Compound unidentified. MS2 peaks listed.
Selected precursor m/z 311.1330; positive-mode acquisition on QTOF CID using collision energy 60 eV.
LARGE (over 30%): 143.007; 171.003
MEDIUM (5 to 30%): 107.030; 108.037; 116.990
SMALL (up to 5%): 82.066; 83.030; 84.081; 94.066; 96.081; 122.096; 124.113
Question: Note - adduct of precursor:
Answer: [M+H]+
Question: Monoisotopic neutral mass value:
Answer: 310.1248
Question: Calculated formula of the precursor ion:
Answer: C16H21ClFN2O+
Question: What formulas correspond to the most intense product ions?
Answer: 171.003 C8H5ClFO+, 143.007 C7H5ClF+, 124.113 C8H14N+, 108.037 C7H5F+, 107.030 C7H4F+
Question: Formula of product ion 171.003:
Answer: C8H5ClFO+
Question: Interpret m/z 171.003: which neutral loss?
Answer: C8H16N2
Question: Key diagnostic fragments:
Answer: 84.081 = tetrahydropyridinium (piperidine type)
Question: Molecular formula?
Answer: C16H20ClFN2O
Question: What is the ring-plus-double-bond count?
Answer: 7
Question: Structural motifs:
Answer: amide; tertiary amine; benzene ring; piperidine; aryl fluoride; aryl chloride
Question: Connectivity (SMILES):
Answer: Cc1cc(C(=O)NC2CCN(C3CC3)CC2)c(Cl)cc1F
